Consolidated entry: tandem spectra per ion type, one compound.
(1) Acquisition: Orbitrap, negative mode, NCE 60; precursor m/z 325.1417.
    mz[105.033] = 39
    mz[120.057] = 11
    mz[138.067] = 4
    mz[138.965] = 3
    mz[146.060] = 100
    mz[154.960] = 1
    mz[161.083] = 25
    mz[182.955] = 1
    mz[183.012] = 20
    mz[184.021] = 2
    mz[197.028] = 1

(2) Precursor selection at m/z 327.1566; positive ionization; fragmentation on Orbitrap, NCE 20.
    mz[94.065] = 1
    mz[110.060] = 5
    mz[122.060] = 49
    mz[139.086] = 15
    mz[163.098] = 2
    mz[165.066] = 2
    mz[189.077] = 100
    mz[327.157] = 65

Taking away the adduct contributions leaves 326.1490 from 325.1417 as [M-H]-, 326.1493 from 327.1566 as [M+H]+.
{"formula": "C16H18N6O2", "fragments": "from the [M+H]+ precursor, 189.077 C9H9N4O+, 139.086 C7H11N2O+, 122.060 C7H8NO+, 110.060 C6H8NO+", "smiles": "COc1ncccc1CNC(=O)Nc1cnc2c(c1)c(C)nn2C"}
